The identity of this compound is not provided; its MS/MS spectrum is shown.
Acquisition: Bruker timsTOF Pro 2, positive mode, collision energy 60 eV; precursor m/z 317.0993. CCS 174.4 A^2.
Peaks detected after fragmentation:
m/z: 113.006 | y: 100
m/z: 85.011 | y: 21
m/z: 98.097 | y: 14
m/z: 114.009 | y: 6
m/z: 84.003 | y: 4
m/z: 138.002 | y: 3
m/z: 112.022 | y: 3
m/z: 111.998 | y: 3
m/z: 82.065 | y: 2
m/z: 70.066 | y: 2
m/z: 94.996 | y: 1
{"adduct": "[M+H]+", "neutral_mass": "316.0915", "precursor_ion": "C13H21N2O3S2+", "fragments": "138.002 C6H4NOS+, 112.022 C5H6NS+, 98.097 C6H12N+, 85.011 C4H5S+, 84.003 C4H4S+", "formula": "C13H20N2O3S2", "smiles": "CC1NCCCC1C(=O)NCc1ccc(S(C)(=O)=O)s1", "name": "(2R,3R)-N-[(5-methanesulfonylthiophen-2-yl)methyl]-2-methylpiperidine-3-carboxamide"}
